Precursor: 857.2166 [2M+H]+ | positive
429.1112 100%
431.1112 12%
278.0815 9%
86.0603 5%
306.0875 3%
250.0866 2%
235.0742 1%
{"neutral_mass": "428.1042", "formula": "C21H20N2O6S", "fragments": "429.1112 C21H21N2O6S+; 278.0815 C17H12NO3+; 86.0603 C4H8NO+", "rdbe": "13", "smiles": "Cc1ccc(NC(=O)c2cc(=O)c3ccccc3o2)cc1S(=O)(=O)N1CCOCC1", "instrument": "Bruker timsTOF Pro 2", "collision_energy": "20/40/60 eV combined", "ccs": "271.5"}
